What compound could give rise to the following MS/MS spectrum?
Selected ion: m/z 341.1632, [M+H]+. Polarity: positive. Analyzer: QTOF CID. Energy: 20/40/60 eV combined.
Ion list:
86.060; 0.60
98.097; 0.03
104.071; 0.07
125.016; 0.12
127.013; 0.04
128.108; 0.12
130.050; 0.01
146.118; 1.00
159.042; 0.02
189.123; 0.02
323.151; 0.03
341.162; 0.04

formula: C17H25ClN2O3
smiles: CCC(NC(=O)N1CCOCC1CC(C)O)c1cccc(Cl)c1
